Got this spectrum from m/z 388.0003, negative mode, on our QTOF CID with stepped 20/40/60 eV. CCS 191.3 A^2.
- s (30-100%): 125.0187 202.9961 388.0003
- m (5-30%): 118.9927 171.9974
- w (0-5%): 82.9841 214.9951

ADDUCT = [M-H]-
FORMULA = C14H13ClFN3O3S2
SMILES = CS(=O)(=O)Nc1nc2c(s1)CN(C(=O)c1ccc(F)c(Cl)c1)CC2
NAME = N-[5-(3-chloro-4-fluorobenzoyl)-4H,5H,6H,7H-[1,3]thiazolo[5,4-c]pyridin-2-yl]methanesulfonamide
